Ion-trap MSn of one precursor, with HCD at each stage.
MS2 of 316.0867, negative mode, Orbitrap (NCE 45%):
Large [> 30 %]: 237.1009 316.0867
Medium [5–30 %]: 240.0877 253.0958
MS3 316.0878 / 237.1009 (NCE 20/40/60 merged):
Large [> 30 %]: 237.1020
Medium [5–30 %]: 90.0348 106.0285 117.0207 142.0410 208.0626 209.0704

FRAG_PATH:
C14H14N5O2S-, minus CH3O2S gives C13H11N5-
Q: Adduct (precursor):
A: [M-H]-
Q: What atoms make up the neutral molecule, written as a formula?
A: C14H15N5O2S
Q: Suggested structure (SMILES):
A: CCn1cnc2c(Nc3ccc(S(C)(=O)=O)cc3)ncnc21
